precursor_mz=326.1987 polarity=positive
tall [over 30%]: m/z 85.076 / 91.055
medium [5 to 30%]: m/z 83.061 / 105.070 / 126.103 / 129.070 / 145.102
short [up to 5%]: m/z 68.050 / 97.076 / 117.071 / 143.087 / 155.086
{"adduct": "[M+H]+", "neutral_mass": "325.1903", "candidate_formulas": "C10H25ClFN9 (+2.7 ppm), C18H23N5O (+3.6 ppm), C10H27N7O3S (+5.6 ppm), C13H23F4N5 (+7.6 ppm), C17H27NO5 (+7.7 ppm); 19 CHNOPSFCl formulas within 10 ppm", "formula": "C18H23N5O", "fragments": "91.055 C7H7+; 85.076 C4H9N2+; 83.061 C4H7N2+", "diagnostic_ions": "91.055 = benzyl/tropylium", "smiles": "C1C(N)C(n2ccnn2)CN1C(=O)CC1CC(c2ccccc2)C1", "instrument": "Bruker timsTOF Pro 2", "collision_energy": "40 eV", "ccs": "171.9"}
